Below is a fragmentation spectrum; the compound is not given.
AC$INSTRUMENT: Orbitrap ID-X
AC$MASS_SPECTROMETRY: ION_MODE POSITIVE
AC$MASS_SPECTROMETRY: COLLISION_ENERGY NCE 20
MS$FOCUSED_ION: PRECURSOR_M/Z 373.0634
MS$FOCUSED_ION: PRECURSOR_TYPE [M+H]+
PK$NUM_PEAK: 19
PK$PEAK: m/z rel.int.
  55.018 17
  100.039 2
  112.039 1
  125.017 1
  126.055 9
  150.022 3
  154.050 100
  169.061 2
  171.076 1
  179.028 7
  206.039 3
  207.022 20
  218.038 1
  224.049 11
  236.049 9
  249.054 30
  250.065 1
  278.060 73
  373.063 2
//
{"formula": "C13H16N4O5S2", "smiles": "CS(=O)(=O)NC(=O)CCNC(=O)CCc1nc(-c2ccsc2)no1"}
